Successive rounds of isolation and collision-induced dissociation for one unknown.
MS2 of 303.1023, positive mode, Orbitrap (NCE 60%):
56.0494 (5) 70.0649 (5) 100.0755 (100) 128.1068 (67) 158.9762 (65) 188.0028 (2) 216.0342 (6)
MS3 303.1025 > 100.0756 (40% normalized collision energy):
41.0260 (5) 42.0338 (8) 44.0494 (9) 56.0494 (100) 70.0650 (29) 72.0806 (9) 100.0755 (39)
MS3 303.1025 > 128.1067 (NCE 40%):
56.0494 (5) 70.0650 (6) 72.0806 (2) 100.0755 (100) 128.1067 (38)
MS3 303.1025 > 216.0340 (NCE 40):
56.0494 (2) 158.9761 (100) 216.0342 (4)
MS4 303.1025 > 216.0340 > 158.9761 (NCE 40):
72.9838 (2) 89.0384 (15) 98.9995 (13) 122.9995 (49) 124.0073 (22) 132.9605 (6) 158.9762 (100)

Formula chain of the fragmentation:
C14H21Cl2N2O+ -(C9H11Cl2N)-> C5H10NO+
C14H21Cl2N2O+ -(C7H7Cl2N)-> C7H14NO+
C14H21Cl2N2O+ -(C4H9NO)-> C10H12Cl2N+ -(C3H7N)-> C7H5Cl2+
adduct: [M+H]+
formula: C14H20Cl2N2O
smiles: Clc1cccc(Cl)c1CNCCCN1CCOCC1
name: N-(2,6-dichlorobenzyl)-3-(morpholin-4-yl)propan-1-amine
